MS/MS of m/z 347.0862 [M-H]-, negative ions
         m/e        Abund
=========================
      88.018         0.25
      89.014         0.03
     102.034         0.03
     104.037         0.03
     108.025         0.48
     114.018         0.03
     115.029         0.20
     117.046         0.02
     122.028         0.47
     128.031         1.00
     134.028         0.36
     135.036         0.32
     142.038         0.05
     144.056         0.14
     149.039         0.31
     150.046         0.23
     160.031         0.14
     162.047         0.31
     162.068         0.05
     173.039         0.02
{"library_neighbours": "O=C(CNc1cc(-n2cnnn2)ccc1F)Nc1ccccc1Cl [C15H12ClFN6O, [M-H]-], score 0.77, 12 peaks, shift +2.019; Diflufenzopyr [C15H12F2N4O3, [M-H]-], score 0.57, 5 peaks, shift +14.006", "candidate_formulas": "C12H12N8O5 (+1.2 ppm), C15H11F3N6O (-3.4 ppm), C8H16F3N6O4P (+3.5 ppm), C19H21ClO2S (-4.6 ppm), C12H23ClFO6P (+8.6 ppm); 112 CHNOPSFCl formulas within 10 ppm", "formula": "C15H11F3N6O", "fragments": "135.036 C7H4FN2-, 128.031 C6H4F2N-, 108.025 C6H3FN-, 88.018 C6H2N-", "smiles": "O=C(CNc1cc(-n2cnnn2)ccc1F)Nc1cc(F)ccc1F", "instrument": "Bruker timsTOF Pro 2", "collision_energy": "60 eV", "ccs": "193.5"}
